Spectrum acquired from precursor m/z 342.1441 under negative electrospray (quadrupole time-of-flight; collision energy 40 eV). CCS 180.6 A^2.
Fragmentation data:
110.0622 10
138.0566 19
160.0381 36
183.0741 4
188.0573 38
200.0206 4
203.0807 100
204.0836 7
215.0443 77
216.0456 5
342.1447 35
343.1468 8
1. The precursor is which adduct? [M-H]-
2. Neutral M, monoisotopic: 343.1508
3. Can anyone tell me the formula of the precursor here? C16H19F3N3O2-
4. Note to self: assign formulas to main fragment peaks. 215.0443 C9H6F3N2O-; 203.0807 C9H10F3N2-; 188.0573 C8H7F3N2-; 160.0381 C7H5F3N-; 138.0566 C7H8NO2-
5. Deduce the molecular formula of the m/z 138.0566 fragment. C7H8NO2-
6. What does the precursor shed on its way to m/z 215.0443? C7H13NO
7. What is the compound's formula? C16H20F3N3O2
8. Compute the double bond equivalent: 7
9. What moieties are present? amide, lactam, aniline nitrogen, benzene ring, trifluoromethyl
10. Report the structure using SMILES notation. CN(C)c1ccc(C(F)(F)F)cc1NC(=O)C1CCCCC(=O)N1
